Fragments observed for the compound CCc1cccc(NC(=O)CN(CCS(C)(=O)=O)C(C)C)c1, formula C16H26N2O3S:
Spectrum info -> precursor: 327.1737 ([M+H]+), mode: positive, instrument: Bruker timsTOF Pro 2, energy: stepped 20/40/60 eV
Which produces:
MZ 78.9845 INT 9 CH3O2S+
MZ 107.0163 INT 8 C3H7O2S+
MZ 122.0967 INT 5 C8H12N+
MZ 136.0431 INT 100 C4H10NO2S+
MZ 138.0397 INT 6
MZ 178.0902 INT 91 C7H16NO2S+
MZ 180.0873 INT 6
MZ 285.1273 INT 8 C13H21N2O3S+
MZ 327.1744 INT 24 C16H27N2O3S+
